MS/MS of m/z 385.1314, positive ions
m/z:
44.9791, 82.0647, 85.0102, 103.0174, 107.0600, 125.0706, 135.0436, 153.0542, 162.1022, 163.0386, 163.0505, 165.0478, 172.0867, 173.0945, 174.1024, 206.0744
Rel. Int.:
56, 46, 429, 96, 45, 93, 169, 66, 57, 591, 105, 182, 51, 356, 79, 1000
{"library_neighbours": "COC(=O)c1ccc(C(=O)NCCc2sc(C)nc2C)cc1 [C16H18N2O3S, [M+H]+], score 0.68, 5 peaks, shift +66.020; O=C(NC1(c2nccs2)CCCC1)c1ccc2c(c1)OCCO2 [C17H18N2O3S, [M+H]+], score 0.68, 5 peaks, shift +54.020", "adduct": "[M+H]+", "candidate_formulas": "C12H22F5N2O4P (+1.0 ppm), C19H20N4O3S (-3.9 ppm), C13H19F3N4O6 (-4.0 ppm); 66 CHNOPSFCl formulas within 5 ppm", "formula": "C19H20N4O3S", "fragments": "206.0744 C10H12N3S+; 163.0386 C9H7O3+; 135.0436 C8H7O2+; 103.0174 C7H3O+", "smiles": "COC(=O)c1ccc(C(=O)NCCc2csc(-n3nc(C)cc3C)n2)cc1", "instrument": "Orbitrap ID-X", "collision_energy": "NCE 60%"}
